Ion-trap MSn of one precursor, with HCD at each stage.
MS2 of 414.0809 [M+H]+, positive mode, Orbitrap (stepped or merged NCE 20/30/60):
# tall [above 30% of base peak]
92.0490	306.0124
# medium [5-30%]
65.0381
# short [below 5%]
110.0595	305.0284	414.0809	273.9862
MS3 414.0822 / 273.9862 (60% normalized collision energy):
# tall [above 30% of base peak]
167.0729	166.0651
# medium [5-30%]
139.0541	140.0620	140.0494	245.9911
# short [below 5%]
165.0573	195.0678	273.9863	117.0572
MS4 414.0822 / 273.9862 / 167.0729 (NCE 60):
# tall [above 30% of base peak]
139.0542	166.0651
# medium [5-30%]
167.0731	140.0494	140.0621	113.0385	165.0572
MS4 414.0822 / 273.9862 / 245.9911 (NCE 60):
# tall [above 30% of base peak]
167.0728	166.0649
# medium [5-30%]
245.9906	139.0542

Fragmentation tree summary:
C20H21BrN3O2+, minus C7H12N2O gives C13H9BrNO+, minus CBrO gives C12H9N+
C20H21BrN3O2+, minus C7H12N2O gives C13H9BrNO+, minus CO gives C12H9BrN+
Formula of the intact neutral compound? C20H20BrN3O2
SMILES: COc1cc(CNCc2ccccn2)cc(Br)c1OCc1cccnc1
Annotated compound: N-[3-bromo-5-methoxy-4-(3-pyridinylmethoxy)benzyl]-N-(2-pyridinylmethyl)amine
